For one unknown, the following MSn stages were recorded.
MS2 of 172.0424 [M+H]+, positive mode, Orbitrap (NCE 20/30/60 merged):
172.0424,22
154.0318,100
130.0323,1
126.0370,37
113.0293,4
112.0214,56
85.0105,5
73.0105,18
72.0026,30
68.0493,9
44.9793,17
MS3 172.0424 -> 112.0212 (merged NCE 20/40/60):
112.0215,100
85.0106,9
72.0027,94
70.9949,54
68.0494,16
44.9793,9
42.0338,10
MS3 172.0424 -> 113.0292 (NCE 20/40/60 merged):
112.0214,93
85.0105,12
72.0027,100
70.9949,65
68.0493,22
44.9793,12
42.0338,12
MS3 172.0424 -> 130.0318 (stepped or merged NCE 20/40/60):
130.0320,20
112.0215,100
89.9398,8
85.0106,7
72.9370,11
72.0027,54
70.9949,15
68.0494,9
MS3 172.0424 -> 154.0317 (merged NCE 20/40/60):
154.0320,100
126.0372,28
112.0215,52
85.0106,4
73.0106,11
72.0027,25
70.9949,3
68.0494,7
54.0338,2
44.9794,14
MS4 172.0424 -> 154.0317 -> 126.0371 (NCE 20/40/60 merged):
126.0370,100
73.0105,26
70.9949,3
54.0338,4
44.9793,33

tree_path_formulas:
C7H10NO2S+ -(C2H4O2)-> C5H6NS+
C7H10NO2S+ -(C2H3O2)-> C5H7NS+
C7H10NO2S+ -(C2H2O)-> C5H8NOS+
C7H10NO2S+ -(H2O)-> C7H8NOS+ -(CO)-> C6H8NS+
- What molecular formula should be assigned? C7H9NO2S
- Proposed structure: Cc1csc(CCC(=O)O)n1
